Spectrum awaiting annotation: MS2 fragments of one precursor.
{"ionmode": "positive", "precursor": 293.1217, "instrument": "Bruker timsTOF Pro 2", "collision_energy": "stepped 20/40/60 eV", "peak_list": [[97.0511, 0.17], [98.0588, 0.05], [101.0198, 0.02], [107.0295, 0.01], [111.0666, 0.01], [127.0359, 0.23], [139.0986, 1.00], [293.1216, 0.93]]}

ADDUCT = [M+H]+
FORMULA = C14H14F2N4O
SMILES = O=C(Cc1ccc(F)c(F)c1)Nc1nnc2n1CCCC2
